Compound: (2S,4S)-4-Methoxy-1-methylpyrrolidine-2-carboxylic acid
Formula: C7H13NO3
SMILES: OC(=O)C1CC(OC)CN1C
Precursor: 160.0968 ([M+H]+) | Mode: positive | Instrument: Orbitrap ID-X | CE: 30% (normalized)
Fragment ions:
82.065 100 C5H8N+
100.076 5 C5H10NO+
114.091 75 C6H12NO+
128.071 6 C6H10NO2+
160.097 4 C7H14NO3+
